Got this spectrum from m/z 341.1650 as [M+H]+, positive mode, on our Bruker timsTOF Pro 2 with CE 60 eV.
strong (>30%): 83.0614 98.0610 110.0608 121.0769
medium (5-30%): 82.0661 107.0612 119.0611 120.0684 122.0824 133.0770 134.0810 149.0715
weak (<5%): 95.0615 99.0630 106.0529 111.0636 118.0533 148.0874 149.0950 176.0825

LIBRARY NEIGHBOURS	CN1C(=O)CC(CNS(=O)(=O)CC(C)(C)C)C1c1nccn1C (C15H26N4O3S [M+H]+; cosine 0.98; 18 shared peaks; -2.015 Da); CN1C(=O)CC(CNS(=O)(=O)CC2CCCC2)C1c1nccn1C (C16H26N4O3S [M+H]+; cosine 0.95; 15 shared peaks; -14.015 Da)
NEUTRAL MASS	340.1569
CANDIDATE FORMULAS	C15H24N4O3S (+2.4 ppm), C14H29ClN2O3S (-3.0 ppm), C14H27Cl2FN4 (-5.8 ppm), C11H26ClN6O2P (+10.0 ppm); 46 CHNOPSFCl formulas within 10 ppm
FORMULA	C15H24N4O3S
FRAGMENTS	121.0769 C7H9N2+; 110.0608 C6H8NO+; 98.0610 C5H8NO+; 83.0614 C4H7N2+; 82.0661 C5H8N+
SMILES	CN1C(=O)CC(CNS(=O)(=O)CCC2CC2)C1c1nccn1C
